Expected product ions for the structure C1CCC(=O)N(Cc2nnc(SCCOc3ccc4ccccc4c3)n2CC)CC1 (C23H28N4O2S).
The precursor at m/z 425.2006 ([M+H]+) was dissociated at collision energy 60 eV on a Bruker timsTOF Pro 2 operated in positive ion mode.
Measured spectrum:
strong (>30%): 98.0969 [C6H12N+] 115.0547 [C9H7+] 127.0547 [C10H7+] 128.0623 [C10H8+] 140.0281 [C5H6N3S+] 143.0857 [C11H11+] 153.0697 [C12H9+]
medium (5-30%): 197.0819
CCS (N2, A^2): 207.8
